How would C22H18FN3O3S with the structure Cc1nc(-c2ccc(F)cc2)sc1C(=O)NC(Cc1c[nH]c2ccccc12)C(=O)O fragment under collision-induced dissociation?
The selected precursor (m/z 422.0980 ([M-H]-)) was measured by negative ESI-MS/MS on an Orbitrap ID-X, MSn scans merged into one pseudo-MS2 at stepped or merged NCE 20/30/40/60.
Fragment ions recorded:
big peaks (> 30 %) at m/z 70.9956.
mid-size peaks (5–30 %) at m/z 41.9980 [CNO-] / 128.0500 / 130.0656 [C9H8N-] / 158.0603 / 179.0857 / 185.0707 [C11H9N2O-] / 192.0276 [C10H7FNS-] / 236.1065 / 249.0485 / 293.0383 [C16H9N2O2S-] / 422.0956 [C22H17FN3O3S-].
small peaks (≤ 5 %) at m/z 116.0497 [C8H6N-] / 157.0763 [C10H9N2-] / 206.0726 / 229.0601 [C12H9N2O3-].
